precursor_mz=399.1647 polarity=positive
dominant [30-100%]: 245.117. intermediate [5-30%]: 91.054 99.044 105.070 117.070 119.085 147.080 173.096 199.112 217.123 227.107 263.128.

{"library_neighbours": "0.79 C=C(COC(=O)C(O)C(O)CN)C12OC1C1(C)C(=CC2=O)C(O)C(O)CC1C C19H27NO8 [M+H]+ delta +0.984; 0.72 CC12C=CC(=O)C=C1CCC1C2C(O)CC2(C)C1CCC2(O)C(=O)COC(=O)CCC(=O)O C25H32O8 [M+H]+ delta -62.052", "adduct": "[M+H]+", "neutral_mass": "398.1577", "candidate_formulas": "C19H26O9 (-0.7 ppm), C22H29Cl2FO (-1.3 ppm), C20H30O4S2 (-2.8 ppm); 65 CHNOPSFCl formulas within 5 ppm", "formula": "C19H26O9", "fragments": "263.128 C15H19O4+; 245.117 C15H17O3+; 227.107 C15H15O2+; 217.123 C14H17O2+; 173.096 C12H13O+; 147.080 C10H11O+; 119.085 C9H11+; 91.054 C7H7+", "smiles": "C=C(COC(=O)C(O)C(O)CO)C12OC1C1(C)C(=CC2=O)C(O)C(O)CC1C", "instrument": "Orbitrap ID-X", "collision_energy": "NCE 15/20/60 merged"}
